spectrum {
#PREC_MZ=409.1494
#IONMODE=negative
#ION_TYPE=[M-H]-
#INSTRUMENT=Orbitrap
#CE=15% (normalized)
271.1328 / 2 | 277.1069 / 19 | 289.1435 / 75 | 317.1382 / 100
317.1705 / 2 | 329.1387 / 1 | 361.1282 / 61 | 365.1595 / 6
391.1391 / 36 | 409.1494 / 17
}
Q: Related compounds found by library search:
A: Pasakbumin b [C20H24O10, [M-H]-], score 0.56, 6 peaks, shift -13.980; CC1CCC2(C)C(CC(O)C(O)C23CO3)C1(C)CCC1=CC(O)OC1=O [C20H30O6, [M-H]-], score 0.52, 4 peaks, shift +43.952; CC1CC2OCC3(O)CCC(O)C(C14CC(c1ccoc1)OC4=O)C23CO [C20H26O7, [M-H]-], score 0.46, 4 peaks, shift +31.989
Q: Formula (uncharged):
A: C20H26O9
Q: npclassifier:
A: Terpenoids > Triterpenoids > Quassinoids
Q: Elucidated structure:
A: CC1=CC(=O)C(O)C2(C)C1CC1OC(=O)C(O)C3(O)C(C)C(O)C4(O)OCC13C42
Q: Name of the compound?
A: 13,21-dihydroeurycomanone
Q: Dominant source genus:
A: Eurycoma
